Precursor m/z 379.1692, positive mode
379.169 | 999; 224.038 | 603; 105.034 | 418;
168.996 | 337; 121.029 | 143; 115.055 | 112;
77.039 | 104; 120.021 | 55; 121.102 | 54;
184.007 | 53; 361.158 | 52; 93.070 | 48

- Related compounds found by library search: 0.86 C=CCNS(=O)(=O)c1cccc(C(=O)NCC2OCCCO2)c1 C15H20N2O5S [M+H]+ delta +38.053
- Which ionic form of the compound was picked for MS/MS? [M+H]+
- Formulas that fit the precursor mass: C19H26N2O4S (+1.6 ppm), C11H26Cl2F2N8 (-1.7 ppm), C17H29ClFN2O2P (-5.3 ppm), C10H25F3N8S2 (+6.2 ppm); 96 CHNOPSFCl formulas within 10 ppm
- Formula: C19H26N2O4S
- Resolved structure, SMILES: C=CCNS(=O)(=O)c1cccc(C(=O)N2CCC(C3CCCO3)CC2)c1
- MS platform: Bruker timsTOF Pro 2
- CE: 20/40/60 eV combined
- Collision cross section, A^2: 195.1
